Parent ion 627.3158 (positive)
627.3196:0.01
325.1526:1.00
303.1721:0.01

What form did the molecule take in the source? [2M+Na]+
Give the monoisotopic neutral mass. 302.1630
Top-ranked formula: C17H22N2O3
Instrument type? Bruker timsTOF Pro 2
Collision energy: stepped 20/40/60 eV
CCS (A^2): 238.0
